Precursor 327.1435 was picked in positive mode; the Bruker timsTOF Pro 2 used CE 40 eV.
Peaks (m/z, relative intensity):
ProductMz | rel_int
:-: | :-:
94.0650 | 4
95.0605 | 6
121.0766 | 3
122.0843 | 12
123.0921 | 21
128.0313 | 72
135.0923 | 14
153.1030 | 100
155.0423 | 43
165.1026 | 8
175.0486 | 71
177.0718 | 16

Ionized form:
[M+H]+
Assigned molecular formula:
C15H17F3N4O
Annotated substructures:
aniline nitrogen, pyridine, pyrazole, trifluoromethyl
SMILES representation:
Cn1nccc1C1OCCC1CNc1ncccc1C(F)(F)F
Name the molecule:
N-{[(2R,3S)-2-(1-methyl-1H-pyrazol-5-yl)oxolan-3-yl]methyl}-3-(trifluoromethyl)pyridin-2-amine
